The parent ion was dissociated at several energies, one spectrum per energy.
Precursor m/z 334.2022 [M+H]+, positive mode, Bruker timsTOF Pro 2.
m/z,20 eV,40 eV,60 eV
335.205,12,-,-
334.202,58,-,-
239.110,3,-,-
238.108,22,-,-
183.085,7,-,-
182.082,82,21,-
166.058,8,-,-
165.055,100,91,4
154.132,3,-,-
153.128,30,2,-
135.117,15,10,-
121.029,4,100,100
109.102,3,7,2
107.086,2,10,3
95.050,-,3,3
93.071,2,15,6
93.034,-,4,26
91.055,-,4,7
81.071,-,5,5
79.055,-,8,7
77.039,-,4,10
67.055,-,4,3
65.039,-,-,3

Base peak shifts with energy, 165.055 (C9H9O3+) first, then 121.029 (C7H5O2+) at the top of the ramp.
Formula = C19H27NO4
Smiles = O=C(NC1CCOC2(CCCCC2)C1)c1ccc(OCCO)cc1
